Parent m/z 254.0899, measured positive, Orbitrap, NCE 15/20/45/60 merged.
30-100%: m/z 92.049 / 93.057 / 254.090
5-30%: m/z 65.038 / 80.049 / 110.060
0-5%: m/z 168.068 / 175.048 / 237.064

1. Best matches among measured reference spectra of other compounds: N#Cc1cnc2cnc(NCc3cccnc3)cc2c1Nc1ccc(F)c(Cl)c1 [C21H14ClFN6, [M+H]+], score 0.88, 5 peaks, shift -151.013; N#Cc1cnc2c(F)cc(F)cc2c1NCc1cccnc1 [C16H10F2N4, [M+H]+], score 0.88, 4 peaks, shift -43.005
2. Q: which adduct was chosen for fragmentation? [M+H]+
3. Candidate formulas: C12H10F3N3 (-0.2 ppm), C7H8FN9O (-3.8 ppm), C9H17ClFN3S (+4.1 ppm); 8 CHNOPSFCl formulas within 5 ppm
4. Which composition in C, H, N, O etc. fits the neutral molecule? C12H10F3N3
5. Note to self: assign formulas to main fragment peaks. 93.057 C6H7N+, 92.049 C6H6N+, 80.049 C5H6N+
6. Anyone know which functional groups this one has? pyridine, trifluoromethyl
7. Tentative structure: c1(CNc2cc(C(F)(F)F)ccn2)cccnc1
8. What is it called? N-[(pyridin-3-yl)methyl]-4-(trifluoromethyl)pyridin-2-amine
